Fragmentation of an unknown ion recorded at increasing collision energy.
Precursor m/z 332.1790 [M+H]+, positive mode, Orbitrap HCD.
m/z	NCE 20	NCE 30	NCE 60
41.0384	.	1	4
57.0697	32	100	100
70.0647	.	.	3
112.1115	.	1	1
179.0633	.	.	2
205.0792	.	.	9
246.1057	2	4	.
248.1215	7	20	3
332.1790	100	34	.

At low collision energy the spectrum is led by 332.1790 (C18H26N3OS+); at high energy, 57.0697 (C4H9+) takes over.
FORMULA: C18H25N3OS
SMILES: Cc1ccc(C)c2sc(N3CCN(C(=O)C(C)(C)C)CC3)nc12
